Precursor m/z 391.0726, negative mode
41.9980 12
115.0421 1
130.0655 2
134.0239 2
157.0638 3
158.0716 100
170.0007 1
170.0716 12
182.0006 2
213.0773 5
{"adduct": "[M+Cl]-", "neutral_mass": "356.1040", "formula": "C18H17ClN4O2", "diagnostic_ions": "41.9980 = cyanate", "rdbe": "12", "smiles": "COc1cc(Cl)cc(C(=O)NCCc2nc(-c3ccccc3)n[nH]2)c1", "instrument": "Orbitrap ID-X", "collision_energy": "60% (normalized)"}
